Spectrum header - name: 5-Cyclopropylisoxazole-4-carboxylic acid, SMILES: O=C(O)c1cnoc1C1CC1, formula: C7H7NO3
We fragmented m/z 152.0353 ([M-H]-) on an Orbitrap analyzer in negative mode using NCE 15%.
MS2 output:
major (>30%): m/z 108.0450 [C6H6NO-]
moderate (5-30%): m/z 40.0188 [C2H2N-] 41.0028 65.9980 [C3NO-] 67.0184 152.0347 [C7H6NO3-]
